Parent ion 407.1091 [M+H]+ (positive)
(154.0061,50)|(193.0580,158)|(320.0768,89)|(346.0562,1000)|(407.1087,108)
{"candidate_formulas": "C18H24ClFO5S (+0.3 ppm), C19H17ClF2N4O2 (+2.5 ppm), C25H12F2N4 (-2.9 ppm), C12H22ClF3N6S2 (+7.4 ppm), C14H19F5N2O4S (+8.0 ppm); 212 CHNOPSFCl formulas within 10 ppm", "formula": "C19H17ClF2N4O2", "groups": "amide, alcohol, aniline nitrogen, benzene ring, pyrazole, aryl fluoride, aryl chloride", "smiles": "O=C(NCCO)c1ccc(NCc2ccn(-c3ccc(F)cc3F)n2)cc1Cl", "name": "2-chloro-4-({[1-(2,4-difluorophenyl)-1H-pyrazol-3-yl]methyl}amino)-N-(2-hydroxyethyl)benzamide", "instrument": "Bruker timsTOF Pro 2", "collision_energy": "20 eV", "ccs": "201.6"}
